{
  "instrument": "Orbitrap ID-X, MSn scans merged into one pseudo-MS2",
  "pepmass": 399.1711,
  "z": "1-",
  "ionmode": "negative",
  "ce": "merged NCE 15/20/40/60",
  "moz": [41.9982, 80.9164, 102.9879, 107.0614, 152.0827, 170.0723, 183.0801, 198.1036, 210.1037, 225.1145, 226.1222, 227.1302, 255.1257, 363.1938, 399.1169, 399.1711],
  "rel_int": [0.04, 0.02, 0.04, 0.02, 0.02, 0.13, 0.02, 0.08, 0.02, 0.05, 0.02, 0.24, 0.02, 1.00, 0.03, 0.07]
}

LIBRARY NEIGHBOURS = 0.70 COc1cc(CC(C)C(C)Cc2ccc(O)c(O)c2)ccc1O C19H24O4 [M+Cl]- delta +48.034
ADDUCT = [M+Cl]-
FORMULA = C20H24N6O
FRAGMENTS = 363.1938 C20H23N6O-, 227.1302 C13H15N4-, 225.1145 C13H13N4-, 198.1036 C12H12N3-, 170.0723 C10H8N3-, 41.9982 CNO-
NEUTRAL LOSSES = ClH (hydrogen chloride) to 363.1938
SMILES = CC(C)(C(=O)N1CCC(c2nc(-c3ccccc3)n[nH]2)CC1)c1cnc[nH]1
